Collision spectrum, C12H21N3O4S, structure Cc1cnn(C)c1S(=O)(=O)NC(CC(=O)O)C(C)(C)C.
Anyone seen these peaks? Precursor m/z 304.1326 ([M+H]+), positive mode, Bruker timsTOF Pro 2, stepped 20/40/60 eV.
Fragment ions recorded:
83.087 ; intensité 0.04,
95.061 ; intensité 0.15,
97.077 ; intensité 0.39,
111.056 ; intensité 0.05,
111.081 ; intensité 0.03,
129.092 ; intensité 0.03,
159.023 ; intensité 0.17,
166.054 ; intensité 0.04,
176.050 ; intensité 0.33,
244.112 ; intensité 1.00,
304.134 ; intensité 0.34
